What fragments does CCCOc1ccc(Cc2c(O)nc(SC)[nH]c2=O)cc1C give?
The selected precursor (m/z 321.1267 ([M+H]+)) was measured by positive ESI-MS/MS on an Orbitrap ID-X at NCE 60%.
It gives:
(55.018 | 3);(61.010 | 43);(74.006 | 27);(99.007 | 3);(103.032 | 30);(129.000 | 2);(147.011 | 8);(171.022 | 100) C6H7N2O2S+
